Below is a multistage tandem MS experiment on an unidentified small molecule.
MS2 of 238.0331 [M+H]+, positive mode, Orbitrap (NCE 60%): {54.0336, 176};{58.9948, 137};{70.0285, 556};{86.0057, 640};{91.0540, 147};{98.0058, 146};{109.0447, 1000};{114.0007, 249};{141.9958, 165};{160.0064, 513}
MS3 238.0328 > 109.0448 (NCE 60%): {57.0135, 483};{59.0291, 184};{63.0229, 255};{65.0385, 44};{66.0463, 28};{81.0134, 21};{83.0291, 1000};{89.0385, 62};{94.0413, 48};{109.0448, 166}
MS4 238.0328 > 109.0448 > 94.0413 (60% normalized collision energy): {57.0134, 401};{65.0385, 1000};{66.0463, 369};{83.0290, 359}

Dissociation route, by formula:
C11H9FNO2S+ -(C4H3NO2S)-> C7H6F+
1. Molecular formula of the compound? C11H8FNO2S
2. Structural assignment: O=C(O)c1cnc(Cc2ccc(F)cc2)s1
